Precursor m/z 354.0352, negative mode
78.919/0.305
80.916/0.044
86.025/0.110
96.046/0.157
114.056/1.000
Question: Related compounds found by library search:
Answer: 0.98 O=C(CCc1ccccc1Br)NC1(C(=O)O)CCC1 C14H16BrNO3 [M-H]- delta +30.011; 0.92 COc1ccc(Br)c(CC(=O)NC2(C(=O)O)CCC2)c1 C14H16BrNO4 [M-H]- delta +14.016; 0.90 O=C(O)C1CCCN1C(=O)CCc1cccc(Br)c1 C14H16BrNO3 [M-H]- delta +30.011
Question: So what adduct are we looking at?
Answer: [M-H]-
Question: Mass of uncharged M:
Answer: 355.0419
Question: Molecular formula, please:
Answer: C15H18BrNO4
Question: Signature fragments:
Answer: 78.919 = bromide
Question: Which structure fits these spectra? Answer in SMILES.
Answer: O=C(CCc1ccc(OC)c(Br)c1)NC1(C(=O)O)CCC1
Question: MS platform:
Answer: Bruker timsTOF Pro 2
Question: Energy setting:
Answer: 40 eV
Question: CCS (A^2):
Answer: 175.0
